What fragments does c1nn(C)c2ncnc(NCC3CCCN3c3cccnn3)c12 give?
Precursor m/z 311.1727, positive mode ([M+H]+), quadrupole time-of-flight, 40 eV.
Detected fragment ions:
108.0562 19 C5H6N3+
120.0564 7 C6H6N3+
134.0719 8 C7H8N3+
162.1033 100 C9H12N3+
